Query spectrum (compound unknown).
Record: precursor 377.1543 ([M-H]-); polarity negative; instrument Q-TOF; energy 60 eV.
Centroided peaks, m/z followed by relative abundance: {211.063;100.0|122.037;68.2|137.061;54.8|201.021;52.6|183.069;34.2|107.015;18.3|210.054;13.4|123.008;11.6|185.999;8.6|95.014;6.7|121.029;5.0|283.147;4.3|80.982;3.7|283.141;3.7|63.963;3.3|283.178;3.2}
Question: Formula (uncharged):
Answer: C19H26N2O4S
Question: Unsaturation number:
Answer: 8
Question: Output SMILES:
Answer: CCN(CC)Cc1ccc(NS(=O)(=O)c2ccc(OC)c(OC)c2)cc1
Question: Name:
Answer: N-{4-[(diethylamino)methyl]phenyl}-3,4-dimethoxybenzene-1-sulfonamide
